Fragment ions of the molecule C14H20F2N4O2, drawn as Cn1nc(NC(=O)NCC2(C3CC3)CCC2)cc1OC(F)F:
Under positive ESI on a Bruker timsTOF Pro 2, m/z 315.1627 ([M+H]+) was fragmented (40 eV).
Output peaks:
x: [81.0713, 109.1023, 114.0671, 140.0464, 164.0639, 190.0432]
I: [3, 6, 7, 100, 4, 79]
